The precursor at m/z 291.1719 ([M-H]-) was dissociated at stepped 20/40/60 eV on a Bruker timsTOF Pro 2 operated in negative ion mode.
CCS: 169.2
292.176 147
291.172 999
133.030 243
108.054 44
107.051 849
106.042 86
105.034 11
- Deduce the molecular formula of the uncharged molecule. C16H24N2O3
- Give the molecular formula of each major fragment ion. 133.030 C8H5O2-, 107.051 C7H7O-, 106.042 C7H6O-
- Assign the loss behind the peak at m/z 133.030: C8H18N2O
- Predicted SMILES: CC(CNC(=O)Cc1ccccc1O)CN1CCOCC1
